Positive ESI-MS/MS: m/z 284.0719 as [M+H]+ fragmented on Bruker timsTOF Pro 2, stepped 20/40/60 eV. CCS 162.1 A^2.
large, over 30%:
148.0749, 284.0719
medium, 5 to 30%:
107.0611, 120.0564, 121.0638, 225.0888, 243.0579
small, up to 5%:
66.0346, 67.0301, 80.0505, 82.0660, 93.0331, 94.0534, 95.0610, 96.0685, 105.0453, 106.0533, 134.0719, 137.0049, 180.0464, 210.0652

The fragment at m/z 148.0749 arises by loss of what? C5H2N3S
Which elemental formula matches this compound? C12H9N7S
Determine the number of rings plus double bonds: 12
Structure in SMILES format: c1(C#N)nccnc1Sc1nc2nc(C)cc(C)n2n1
